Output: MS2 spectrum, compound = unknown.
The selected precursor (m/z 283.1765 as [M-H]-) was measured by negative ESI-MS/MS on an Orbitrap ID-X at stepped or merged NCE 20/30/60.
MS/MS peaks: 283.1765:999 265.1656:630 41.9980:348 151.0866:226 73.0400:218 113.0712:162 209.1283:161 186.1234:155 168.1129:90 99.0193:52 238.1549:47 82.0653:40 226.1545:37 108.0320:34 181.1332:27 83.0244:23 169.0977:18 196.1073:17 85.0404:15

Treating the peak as [M-H]- leaves a neutral of 283.1765 + 1.0073 = 284.1838 Da.
Filtering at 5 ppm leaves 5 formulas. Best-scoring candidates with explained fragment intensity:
C8H25ClN8O -0.7 ppm, 19%
C11H26F2N4S -3.0 ppm, 2%
C13H24N4O3 -3.7 ppm, 100%
C11H23F3N4O +4.9 ppm, 35%
The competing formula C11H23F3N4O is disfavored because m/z 151.0866, explained by C13H24N4O3 as C8H11N2O-, is not a subformula ion of it.
Since C13H24N4O3 explains more fragment intensity than any rival, it was chosen (-3.7 ppm, RDBE 4).
Which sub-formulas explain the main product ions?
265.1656 C13H21N4O2-, loss of water (H2O)
209.1283 C11H17N2O2-, loss of C2H6N2O
186.1234 C8H16N3O2-, loss of C5H7NO
168.1129 C8H14N3O-, loss of C5H9NO2
151.0866 C8H11N2O-, loss of C5H12N2O2
113.0712 C5H9N2O-, loss of C8H14N2O2
99.0193 C3H3N2O2-, loss of C10H20N2O
73.0400 C2H5N2O-, loss of C11H18N2O2
41.9980 CNO-, loss of C12H23N3O2; cyanate
Substructure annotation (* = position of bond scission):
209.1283 *C(=O)C(CC(C)C)NC(=O)C1CCCN1
186.1234 *NC(CC(C)C)C(=O)NCC(N)=O
113.0712 *NC(=O)C1CCCN1
99.0193 *C(=O)NCC(N)=O
Best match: Melanostatin (C13H24N4O3), SMILES CC(C)CC(NC(=O)C1CCCN1)C(=O)NCC(N)=O
